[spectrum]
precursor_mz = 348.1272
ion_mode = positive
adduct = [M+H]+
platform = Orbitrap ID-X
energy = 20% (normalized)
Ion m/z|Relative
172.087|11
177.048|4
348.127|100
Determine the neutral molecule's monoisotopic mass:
347.1205
MolecularFormula:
C19H17N5S
Formula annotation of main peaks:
177.048 C9H9N2S+, 172.087 C10H10N3+
Ring/double-bond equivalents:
14
Output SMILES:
n1cc(N2CCN(c3nsc4ccccc34)CC2)nc2ccccc12
